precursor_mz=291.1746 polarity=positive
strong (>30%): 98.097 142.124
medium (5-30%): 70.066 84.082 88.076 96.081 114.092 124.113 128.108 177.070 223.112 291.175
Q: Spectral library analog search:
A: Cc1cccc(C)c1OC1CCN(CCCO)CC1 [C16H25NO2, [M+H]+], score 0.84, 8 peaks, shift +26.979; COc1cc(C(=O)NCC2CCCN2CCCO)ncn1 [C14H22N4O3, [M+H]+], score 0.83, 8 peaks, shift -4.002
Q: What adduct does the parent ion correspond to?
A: [M+H]+
Q: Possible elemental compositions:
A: C13H26N2O3S (+3.1 ppm), C11H23FN6S (-5.4 ppm), C15H24F2O3 (-7.0 ppm); 13 CHNOPSFCl formulas within 10 ppm
Q: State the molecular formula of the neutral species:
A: C13H26N2O3S
Q: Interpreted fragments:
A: 142.124 C8H16NO+; 128.108 C7H14NO+; 98.097 C6H12N+; 88.076 C4H10NO+; 84.082 C5H10N+
Q: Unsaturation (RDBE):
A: 2
Q: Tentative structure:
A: O=S(=O)(NC1CCCC1)C1CCCN(CCCO)C1
Q: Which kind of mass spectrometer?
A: Bruker timsTOF Pro 2
Q: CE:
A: 40 eV
Q: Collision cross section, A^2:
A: 171.5
